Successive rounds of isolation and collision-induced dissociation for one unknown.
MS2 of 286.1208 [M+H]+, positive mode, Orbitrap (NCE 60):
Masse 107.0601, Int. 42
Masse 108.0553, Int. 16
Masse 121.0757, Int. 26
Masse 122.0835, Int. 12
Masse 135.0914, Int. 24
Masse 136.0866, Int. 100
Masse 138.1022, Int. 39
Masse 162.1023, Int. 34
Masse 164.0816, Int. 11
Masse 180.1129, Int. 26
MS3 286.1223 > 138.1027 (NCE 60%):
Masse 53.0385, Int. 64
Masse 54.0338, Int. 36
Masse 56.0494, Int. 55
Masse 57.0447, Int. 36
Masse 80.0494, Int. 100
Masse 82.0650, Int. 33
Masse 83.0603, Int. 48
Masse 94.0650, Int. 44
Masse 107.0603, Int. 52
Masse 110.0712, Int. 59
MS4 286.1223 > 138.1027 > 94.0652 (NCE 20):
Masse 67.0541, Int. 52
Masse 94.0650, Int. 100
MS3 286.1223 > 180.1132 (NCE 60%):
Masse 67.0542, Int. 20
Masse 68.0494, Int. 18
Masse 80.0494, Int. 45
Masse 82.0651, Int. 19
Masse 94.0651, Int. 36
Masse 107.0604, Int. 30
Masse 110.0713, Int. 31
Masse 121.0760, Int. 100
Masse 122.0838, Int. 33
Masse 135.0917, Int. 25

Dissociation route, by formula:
C12H20N3O3S+ -(C5H8O3S)-> C7H12N3+ -(CH4N2)-> C6H8N+
C12H20N3O3S+ -(C3H6O2S)-> C9H14N3O+
1. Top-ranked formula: C12H19N3O3S
2. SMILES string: C(C)(C)S(=O)(=O)CC(=O)Nc1c2c(nn1C)CCC2
